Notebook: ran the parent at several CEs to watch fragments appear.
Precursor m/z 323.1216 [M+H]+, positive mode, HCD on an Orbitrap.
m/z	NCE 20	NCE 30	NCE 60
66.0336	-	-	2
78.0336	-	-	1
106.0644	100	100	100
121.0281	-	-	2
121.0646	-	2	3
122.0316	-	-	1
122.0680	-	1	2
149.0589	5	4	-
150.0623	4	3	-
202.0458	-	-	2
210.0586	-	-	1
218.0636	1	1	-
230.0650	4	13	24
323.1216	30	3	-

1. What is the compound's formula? C14H13F3N6
2. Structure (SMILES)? CN(CCc1ccncc1)c1ccc2nnc(C(F)(F)F)n2n1
